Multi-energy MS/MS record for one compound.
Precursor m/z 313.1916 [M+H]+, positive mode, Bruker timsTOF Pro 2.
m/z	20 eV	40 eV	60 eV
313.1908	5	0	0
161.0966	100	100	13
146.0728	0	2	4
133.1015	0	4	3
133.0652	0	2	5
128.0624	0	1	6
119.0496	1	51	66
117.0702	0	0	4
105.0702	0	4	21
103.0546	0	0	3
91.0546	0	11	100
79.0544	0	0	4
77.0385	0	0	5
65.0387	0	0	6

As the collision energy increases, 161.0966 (C11H13O+) gives way to 91.0546 (C7H7+) as the dominant ion.
- Fragment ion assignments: 161.0966 C11H13O+; 119.0496 C8H7O+; 105.0702 C8H9+; 91.0546 C7H7+
- Predicted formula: C19H24N2O2
- Inferred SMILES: CC1(C)Cc2cccc(CNCc3noc4c3CCCC4)c2O1
